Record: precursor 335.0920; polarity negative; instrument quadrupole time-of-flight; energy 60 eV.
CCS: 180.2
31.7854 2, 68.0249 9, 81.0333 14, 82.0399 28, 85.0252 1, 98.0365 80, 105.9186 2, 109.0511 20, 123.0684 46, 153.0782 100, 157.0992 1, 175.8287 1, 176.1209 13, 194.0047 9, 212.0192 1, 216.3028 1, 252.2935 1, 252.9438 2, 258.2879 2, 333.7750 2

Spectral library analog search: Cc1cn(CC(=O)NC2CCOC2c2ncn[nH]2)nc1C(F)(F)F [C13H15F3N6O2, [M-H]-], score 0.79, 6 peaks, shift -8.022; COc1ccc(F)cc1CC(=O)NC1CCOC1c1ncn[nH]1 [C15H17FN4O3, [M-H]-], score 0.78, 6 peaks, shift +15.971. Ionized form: [M-H]-. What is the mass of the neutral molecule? 336.0989. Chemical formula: C15H17ClN4O3. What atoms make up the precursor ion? C15H16ClN4O3-. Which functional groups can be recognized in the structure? amide; methoxy; benzene ring; aryl chloride. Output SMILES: COc1cc(CC(=O)NC2CCOC2c2ncn[nH]2)ccc1Cl.
